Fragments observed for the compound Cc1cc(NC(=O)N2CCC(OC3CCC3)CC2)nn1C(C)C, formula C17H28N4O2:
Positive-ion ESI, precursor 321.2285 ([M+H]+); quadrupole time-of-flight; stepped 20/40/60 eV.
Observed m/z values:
84.0807 33
96.0560 7
124.0509 97
128.0703 2
138.1279 8
156.1389 21
166.0981 51
182.1181 3
249.1710 3
321.2292 100
CCS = 188.0
